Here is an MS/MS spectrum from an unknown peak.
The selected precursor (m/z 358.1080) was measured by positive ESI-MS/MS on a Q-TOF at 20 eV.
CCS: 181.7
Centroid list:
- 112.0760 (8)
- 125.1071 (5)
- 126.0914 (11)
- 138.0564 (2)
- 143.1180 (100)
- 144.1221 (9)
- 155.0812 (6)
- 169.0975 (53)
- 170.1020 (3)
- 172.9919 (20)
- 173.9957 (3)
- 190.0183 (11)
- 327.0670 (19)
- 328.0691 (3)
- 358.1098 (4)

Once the [M+H]+ adduct is accounted for, M = 358.1080 - 1.0073 = 357.1007 Da.
Accurate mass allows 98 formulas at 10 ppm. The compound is C16H21Cl2N3O2 (-1.0 ppm, 7 rings plus double bonds).
How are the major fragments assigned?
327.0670 C15H17Cl2N2O2+, loss of methylamine (CH5N)
190.0183 C8H10Cl2N+, loss of C8H12N2O2
172.9919 C8H7Cl2+, loss of C8H15N3O2
169.0975 C8H13N2O2+, loss of C8H9Cl2N
143.1180 C7H15N2O+, loss of C9H7Cl2NO
126.0914 C7H12NO+, loss of C9H10Cl2N2O
112.0760 C6H10NO+, loss of C10H12Cl2N2O
The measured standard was 2-({[(1R)-1-(2,4-dichlorophenyl)ethyl]carbamoyl}amino)-N-methylcyclopentane-1-carboxamide (C16H21Cl2N3O2), SMILES C1CCC(C(=O)NC)C1NC(=O)NC(C)c1ccc(Cl)cc1Cl.
